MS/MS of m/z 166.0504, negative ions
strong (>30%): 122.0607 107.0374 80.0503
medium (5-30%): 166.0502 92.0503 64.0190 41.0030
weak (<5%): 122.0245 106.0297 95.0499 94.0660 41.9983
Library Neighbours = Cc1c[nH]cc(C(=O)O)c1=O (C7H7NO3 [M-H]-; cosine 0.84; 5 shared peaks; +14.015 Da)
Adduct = [M-H]-
Formula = C8H9NO3
Neutral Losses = CO2 (carbon dioxide) to 122.0607
Groups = carboxylic acid; pyridine
Smiles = Cc1ccn(CC(=O)O)c(=O)c1
Instrument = Orbitrap ID-X, MSn scans merged into one pseudo-MS2
Collision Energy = merged NCE 15/20/40/60
